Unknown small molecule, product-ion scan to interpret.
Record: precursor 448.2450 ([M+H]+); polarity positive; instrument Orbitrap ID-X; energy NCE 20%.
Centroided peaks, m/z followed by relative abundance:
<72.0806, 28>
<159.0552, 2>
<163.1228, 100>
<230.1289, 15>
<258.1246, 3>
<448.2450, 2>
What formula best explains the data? C24H29N7O2. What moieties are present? amide; aniline nitrogen; benzene ring; pyrrolidine. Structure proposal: CCCC(NC(=O)Cc1ccc(-n2cnnn2)cc1)C(=O)Nc1cccc(N2CCCC2)c1.
